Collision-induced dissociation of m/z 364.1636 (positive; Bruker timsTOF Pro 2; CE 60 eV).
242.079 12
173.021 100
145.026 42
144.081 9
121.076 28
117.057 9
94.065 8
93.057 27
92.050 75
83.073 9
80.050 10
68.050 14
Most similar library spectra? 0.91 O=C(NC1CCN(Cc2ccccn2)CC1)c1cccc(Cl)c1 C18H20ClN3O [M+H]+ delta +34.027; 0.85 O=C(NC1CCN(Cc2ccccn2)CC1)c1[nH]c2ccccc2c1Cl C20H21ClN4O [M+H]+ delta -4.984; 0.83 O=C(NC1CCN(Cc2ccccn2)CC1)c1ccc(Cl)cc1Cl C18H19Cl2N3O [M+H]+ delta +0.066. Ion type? [M+H]+. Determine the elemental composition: C19H20F3N3O. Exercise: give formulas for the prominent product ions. 173.021 C8H4F3O+, 145.026 C7H4F3+, 121.076 C7H9N2+, 93.057 C6H7N+, 92.050 C6H6N+. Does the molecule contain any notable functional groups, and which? amide; tertiary amine; benzene ring; pyridine; piperidine; trifluoromethyl. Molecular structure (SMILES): c1ccnc(CN2CCC(NC(=O)c3cccc(C(F)(F)F)c3)CC2)c1. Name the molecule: N-{1-[(pyridin-2-yl)methyl]piperidin-4-yl}-3-(trifluoromethyl)benzamide.
